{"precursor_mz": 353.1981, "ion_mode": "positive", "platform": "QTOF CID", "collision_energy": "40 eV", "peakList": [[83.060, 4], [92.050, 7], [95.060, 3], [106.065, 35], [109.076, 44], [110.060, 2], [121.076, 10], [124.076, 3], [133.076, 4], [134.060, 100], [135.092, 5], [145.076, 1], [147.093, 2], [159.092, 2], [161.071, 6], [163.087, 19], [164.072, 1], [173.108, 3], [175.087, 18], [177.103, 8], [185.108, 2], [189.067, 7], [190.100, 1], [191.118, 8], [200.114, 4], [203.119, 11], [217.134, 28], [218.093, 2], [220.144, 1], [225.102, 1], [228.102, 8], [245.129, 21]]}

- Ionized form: [M+H]+
- Neutral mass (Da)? 352.1899
- State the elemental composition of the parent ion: C20H25N4O2+
- Peak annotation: 245.129 C14H17N2O2+, 217.134 C13H17N2O+, 134.060 C8H8NO+, 109.076 C6H9N2+, 106.065 C7H8N+
- Which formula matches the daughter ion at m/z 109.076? C6H9N2+
- Loss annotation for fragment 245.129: C6H8N2
- Chemical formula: C20H24N4O2
- RDBE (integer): 11
- Anyone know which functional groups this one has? amide, tertiary amine, benzene ring, pyridine, piperidine
- Deduced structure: Cc1cccnc1NC(=O)C1CCCN(Cc2ccc(C(N)=O)cc2)C1
